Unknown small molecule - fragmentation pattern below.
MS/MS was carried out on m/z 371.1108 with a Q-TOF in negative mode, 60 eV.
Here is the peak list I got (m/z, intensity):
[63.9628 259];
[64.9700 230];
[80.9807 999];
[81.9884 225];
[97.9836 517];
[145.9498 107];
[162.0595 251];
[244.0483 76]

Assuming [M-H]-, subtracting the adduct gives 371.1108 + 1.0073 = 372.1181 Da for the neutral.
My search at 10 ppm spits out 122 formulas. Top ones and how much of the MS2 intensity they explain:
C16H24N2O4S2 +0.9 ppm, 100%
C15H22FN4O2PS -1.2 ppm, 100%
C13H25FN2O5S2 -2.2 ppm, 100%
C11H25ClN6O2S2 +3.2 ppm, 100%
Fragment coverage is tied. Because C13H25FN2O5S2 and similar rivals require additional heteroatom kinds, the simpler C16H24N2O4S2 is chosen (+0.9 ppm; RDBE 6).
Going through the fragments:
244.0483 C10H14NO2S2-, loss of C6H9NO2
162.0595 C6H12NO2S-, loss of C10H11NO2S
145.9498 C4H2O2S2-, loss of C12H21N2O2
81.9884 C4H2S-, loss of C12H21N2O4S
80.9807 C4HS-, loss of C12H22N2O4S
64.9700 HO2S-, loss of C16H22N2O2S
63.9628 O2S-, loss of C16H23N2O2S
Possible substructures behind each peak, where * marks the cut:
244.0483 *c1ccc(S(=O)(=O)N2CCC(C)CC2)s1
162.0595 *S(=O)(=O)N1CCC(C)CC1
145.9498 *c1ccc(S(*)(=O)=O)s1
81.9884 *c1ccc(*)s1
Solution: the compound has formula C16H24N2O4S2 and SMILES CC1CCN(S(=O)(=O)c2ccc(C(=O)NCC3(C)COC3)s2)CC1.
